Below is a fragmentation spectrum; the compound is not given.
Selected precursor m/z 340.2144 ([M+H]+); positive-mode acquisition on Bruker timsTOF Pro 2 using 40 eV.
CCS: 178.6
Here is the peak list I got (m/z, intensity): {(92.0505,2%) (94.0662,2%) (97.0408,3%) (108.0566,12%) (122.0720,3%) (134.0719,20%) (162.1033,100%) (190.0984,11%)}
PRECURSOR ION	C19H26N5O+
FORMULA	C19H25N5O
GROUPS	amide; aniline nitrogen; pyridine; piperidine; pyrimidine
NAME	N-(propan-2-yl)-N-[(pyridin-3-yl)methyl]-1-(pyrimidin-2-yl)piperidine-3-carboxamide
SMILES	CC(C)N(Cc1cccnc1)C(=O)C1CCCN(c2ncccn2)C1
